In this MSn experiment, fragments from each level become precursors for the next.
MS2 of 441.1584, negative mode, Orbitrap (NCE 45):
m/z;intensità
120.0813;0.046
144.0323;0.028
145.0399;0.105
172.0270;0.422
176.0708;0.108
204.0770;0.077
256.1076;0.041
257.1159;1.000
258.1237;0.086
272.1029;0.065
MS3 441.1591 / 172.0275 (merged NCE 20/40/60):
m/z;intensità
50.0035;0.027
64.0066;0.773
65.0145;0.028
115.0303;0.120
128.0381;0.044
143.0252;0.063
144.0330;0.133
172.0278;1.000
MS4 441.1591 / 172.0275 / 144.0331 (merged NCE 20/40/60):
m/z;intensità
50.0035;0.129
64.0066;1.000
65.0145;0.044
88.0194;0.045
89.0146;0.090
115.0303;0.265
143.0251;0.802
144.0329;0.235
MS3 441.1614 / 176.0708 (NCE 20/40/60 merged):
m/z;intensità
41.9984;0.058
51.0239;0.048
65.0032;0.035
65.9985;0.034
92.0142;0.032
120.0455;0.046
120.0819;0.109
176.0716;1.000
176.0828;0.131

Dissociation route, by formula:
C22H25N4O4S-, minus C13H21N2O2S gives C9H4N2O2-, minus CO gives C8H4N2O-
Ion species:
[M-H]-
Which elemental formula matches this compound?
C22H26N4O4S
Elucidated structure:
Cc1ccc(N(C)S(=O)(=O)c2cc(-c3[nH]ncc3C(=O)N3CCCCC3)oc2C)cc1
What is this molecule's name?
N,2-DIMETHYL-N-(4-METHYLPHENYL)-5-[4-(PIPERIDINE-1-CARBONYL)-1H-PYRAZOL-5-YL]FURAN-3-SULFONAMIDE
